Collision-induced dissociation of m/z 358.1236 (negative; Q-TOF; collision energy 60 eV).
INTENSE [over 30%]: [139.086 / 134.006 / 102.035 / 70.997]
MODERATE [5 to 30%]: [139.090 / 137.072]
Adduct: [M-H]-
Neutral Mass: 359.1304
Candidate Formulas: C11H27ClN5O2PS (-0.8 ppm), C18H21N3O3S (+1.4 ppm), C23H18FNO2 (-3.6 ppm), C12H26ClN3O5S (+7.5 ppm); 80 CHNOPSFCl formulas within 10 ppm
Formula: C18H21N3O3S
Precursor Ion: C18H20N3O3S-
Smiles: CC(C)C1C(=O)NCCN1Cc1csc(-c2cccc(C(=O)O)c2)n1
